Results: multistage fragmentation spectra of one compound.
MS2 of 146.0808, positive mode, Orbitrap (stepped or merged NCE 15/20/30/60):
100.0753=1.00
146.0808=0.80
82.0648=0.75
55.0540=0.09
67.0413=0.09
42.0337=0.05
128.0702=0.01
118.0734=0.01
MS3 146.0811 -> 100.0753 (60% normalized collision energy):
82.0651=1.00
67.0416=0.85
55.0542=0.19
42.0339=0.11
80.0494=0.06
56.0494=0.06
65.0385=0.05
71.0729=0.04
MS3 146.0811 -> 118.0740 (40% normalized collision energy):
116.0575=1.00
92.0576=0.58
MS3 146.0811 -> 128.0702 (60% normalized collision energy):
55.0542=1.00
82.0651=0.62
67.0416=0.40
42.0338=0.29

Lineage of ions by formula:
C6H12NO3+ -(CH2O2)-> C5H10NO+
C6H12NO3+ -(H2O)-> C6H10NO2+
{"adduct": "[M+H]+", "formula": "C6H11NO3", "smiles": "CC1(C(=O)O)CC(O)CN1"}
